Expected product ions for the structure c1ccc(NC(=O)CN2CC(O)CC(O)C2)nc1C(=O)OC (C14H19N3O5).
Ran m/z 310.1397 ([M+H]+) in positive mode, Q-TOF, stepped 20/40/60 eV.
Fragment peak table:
82.0659: 0.086 C5H8N+
84.0816: 0.110 C5H10N+
105.0454: 0.136 C6H5N2+
112.0762: 0.108 C6H10NO+
130.0868: 1.000 C6H12NO2+
153.0663: 0.055 C7H9N2O2+
193.0614: 0.796 C9H9N2O3+
310.1405: 0.417 C14H20N3O5+
CCS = 169.4
